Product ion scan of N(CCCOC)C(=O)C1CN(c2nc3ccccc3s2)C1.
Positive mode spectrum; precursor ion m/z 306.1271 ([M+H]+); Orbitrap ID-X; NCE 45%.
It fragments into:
>30%: m/z 55.0177 [C3H3O+] / 84.0441 [C4H6NO+] / 112.0755 [C6H10NO+] / 163.0324 [C8H7N2S+] / 232.0902 [C12H14N3S+]
5-30%: m/z 58.0649 [C3H8N+] / 109.0444 / 136.0215 [C7H6NS+] / 151.0322 [C7H7N2S+] / 190.0429 [C9H8N3S+] / 278.0959 [C13H16N3O2S+] / 306.1274 [C15H20N3O2S+]
